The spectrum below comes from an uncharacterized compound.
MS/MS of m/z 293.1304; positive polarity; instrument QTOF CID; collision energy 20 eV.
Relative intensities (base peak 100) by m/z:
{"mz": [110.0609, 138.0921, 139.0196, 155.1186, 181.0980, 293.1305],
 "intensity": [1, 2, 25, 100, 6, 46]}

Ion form [M+H]+; neutral M computed as 293.1304 - 1.0073 = 292.1231.
Of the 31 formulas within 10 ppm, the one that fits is C15H17FN2O3 (+2.7 ppm, RDBE 8).
Fragment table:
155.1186 C8H15N2O+, loss of C7H3FO2
139.0196 C7H4FO2+, loss of C8H14N2O
Interpreted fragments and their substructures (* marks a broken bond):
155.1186 *NCCCc1c(C)noc1C
139.0196 *C(=O)c1c(O)cccc1F
Record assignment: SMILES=Cc1noc(C)c1CCCNC(=O)c1c(O)cccc1F; formula=C15H17FN2O3
